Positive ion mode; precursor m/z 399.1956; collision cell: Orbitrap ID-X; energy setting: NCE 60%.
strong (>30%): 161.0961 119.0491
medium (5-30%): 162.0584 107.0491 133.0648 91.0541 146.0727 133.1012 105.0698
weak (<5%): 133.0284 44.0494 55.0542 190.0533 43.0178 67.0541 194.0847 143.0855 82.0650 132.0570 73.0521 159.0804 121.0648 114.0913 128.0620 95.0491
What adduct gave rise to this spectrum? [M+NH4]+. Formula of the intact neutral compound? C19H27NO5S. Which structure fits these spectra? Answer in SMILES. COCCN(C(=O)C1CC(C)(C)Oc2ccccc21)C1CCS(=O)(=O)C1.
